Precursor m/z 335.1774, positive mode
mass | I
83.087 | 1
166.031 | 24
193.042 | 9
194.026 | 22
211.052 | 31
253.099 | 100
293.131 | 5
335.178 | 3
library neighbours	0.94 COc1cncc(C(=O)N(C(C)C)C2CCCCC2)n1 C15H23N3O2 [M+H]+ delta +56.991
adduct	[M+H]+
formula	C18H23FN2O3
fragments	293.131 C15H18FN2O3+, 253.099 C12H14FN2O3+, 211.052 C9H8FN2O3+, 194.026 C9H5FNO3+, 193.042 C9H6FN2O2+, 166.031 C8H5FNO2+
smiles	CC(C)N(C(=O)Cn1c(=O)oc2ccc(F)cc21)C1CCCCC1
instrument	Bruker timsTOF Pro 2
collision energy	20 eV
ccs	176.7
